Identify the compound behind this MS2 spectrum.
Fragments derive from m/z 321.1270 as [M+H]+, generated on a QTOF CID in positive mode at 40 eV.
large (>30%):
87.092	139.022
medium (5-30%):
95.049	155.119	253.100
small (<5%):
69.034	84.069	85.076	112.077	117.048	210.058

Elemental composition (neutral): C16H20N2O3S. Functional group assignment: amide, phenol, thioether, benzene ring, piperazine. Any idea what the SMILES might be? O=C(CSc1ccc(O)cc1)N1CCN(C(=O)C2CC2)CC1.
